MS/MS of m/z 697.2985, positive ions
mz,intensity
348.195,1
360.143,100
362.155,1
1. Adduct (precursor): [2M+Na]+
2. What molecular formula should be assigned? C18H19N5O2
3. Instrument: Bruker timsTOF Pro 2
4. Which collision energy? stepped 20/40/60 eV
5. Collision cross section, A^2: 253.8
